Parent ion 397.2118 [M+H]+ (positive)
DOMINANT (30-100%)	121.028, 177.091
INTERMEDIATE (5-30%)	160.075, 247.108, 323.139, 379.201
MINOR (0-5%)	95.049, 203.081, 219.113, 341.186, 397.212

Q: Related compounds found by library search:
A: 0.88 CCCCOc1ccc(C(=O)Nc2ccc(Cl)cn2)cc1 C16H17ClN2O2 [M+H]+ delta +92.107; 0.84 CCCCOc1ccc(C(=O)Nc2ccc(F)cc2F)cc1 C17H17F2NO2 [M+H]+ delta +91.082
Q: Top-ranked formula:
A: C23H28N2O4
Q: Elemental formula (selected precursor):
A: C23H29N2O4+
Q: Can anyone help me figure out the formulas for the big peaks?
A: 323.139 C19H19N2O3+; 177.091 C11H13O2+; 121.028 C7H5O2+
Q: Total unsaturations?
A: 11
Q: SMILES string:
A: CCCCOc1ccc(C(=O)Nc2ccc(OC)c(N3CCCCC3=O)c2)cc1
Q: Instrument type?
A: Orbitrap ID-X
Q: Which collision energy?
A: 45% (normalized)
